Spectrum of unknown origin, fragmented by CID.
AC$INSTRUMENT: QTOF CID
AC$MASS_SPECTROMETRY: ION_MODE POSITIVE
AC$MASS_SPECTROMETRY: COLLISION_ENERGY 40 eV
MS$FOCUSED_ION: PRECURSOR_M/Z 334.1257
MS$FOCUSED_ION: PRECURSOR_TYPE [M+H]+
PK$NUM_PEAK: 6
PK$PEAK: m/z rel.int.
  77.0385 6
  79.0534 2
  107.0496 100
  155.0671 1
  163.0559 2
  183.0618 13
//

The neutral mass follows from [M+H]+ as 334.1257 - 1.0073 = 333.1184 Da.
Taking C18H17F2NO3 from the 62 candidates at 10 ppm (+2.3 ppm error, RDBE 10).
Fragment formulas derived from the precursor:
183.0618 C10H9F2O+, loss of C8H9NO2
107.0496 C7H7O+, loss of C11H11F2NO2; hydroxybenzyl
77.0385 C6H5+, loss of C12H13F2NO3; phenyl
Structure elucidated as O=C(NCc1ccc(O)cc1)C1Cc2ccccc2OC1C(F)F; its formula is C18H17F2NO3.
